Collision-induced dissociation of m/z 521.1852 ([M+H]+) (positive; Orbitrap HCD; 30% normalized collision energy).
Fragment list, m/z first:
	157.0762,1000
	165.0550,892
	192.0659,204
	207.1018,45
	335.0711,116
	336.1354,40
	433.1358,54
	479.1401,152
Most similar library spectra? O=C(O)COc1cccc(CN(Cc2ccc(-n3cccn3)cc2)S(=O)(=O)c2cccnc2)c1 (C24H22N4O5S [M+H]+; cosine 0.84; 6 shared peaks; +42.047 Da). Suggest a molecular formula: C27H28N4O5S. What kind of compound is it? Azoles / Pyrazoles. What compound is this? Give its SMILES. CC(C)OC(=O)COc1cccc(CN(Cc2ccc(-n3cccn3)cc2)S(=O)(=O)c2cccnc2)c1. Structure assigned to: Taprenepag isopropyl.
